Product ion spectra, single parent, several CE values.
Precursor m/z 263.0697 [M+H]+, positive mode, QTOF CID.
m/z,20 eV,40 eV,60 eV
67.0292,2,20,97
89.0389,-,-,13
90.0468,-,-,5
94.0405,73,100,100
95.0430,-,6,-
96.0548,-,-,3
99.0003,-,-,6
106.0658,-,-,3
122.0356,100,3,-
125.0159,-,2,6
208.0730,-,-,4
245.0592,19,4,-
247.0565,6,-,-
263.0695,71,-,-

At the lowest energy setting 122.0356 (C5H4N3O+) is the base peak; at the highest, 94.0405 (C4H4N3+) is.
1. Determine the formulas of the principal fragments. 245.0592 C12H10ClN4+; 122.0356 C5H4N3O+; 94.0405 C4H4N3+; 89.0389 C7H5+
2. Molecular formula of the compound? C12H11ClN4O
3. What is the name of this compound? 3-amino-N-(3-chloro-4-methylphenyl)pyrazine-2-carboxamide
4. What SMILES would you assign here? Cc1ccc(NC(=O)c2nccnc2N)cc1Cl
